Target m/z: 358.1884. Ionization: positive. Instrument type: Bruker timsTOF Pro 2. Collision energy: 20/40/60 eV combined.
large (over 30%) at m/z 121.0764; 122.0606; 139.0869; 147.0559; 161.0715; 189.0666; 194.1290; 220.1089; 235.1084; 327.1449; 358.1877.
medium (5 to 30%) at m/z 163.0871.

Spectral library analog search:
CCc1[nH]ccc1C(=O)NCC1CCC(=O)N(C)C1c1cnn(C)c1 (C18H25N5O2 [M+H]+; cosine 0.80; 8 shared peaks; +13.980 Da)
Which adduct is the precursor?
[M+H]+
Which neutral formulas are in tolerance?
C18H23N5O3 (+2.9 ppm), C14H28FNO8 (+3.4 ppm), C16H20FN9 (-4.0 ppm), C10H28ClN9OS (-4.1 ppm), C16H22F3N5O (+9.7 ppm); 45 CHNOPSFCl formulas within 10 ppm
What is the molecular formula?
C18H23N5O3
Which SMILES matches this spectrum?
COc1cccc(CNC(=O)C2CCC(=O)N(C)C2c2ccnn2C)n1
Compound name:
(2S,3S)-N-[(6-methoxypyridin-2-yl)methyl]-1-methyl-2-(1-methyl-1H-pyrazol-5-yl)-6-oxopiperidine-3-carboxamide
